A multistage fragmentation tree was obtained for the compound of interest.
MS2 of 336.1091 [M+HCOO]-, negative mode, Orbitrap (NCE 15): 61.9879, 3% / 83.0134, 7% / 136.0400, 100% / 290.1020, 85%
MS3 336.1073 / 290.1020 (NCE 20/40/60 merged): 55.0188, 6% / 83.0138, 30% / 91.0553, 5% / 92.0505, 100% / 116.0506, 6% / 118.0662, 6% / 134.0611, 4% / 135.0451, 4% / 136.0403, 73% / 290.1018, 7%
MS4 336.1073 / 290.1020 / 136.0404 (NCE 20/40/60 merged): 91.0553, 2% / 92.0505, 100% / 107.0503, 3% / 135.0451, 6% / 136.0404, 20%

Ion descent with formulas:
C16H18NO7-, minus CH2O2 gives C15H16NO5-, minus C8H10O3 gives C7H6NO2-
Molecular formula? C15H17NO5
SMILES: CC=CC(O)C1OC(=O)CC1Nc1ccc(C(=O)O)cc1
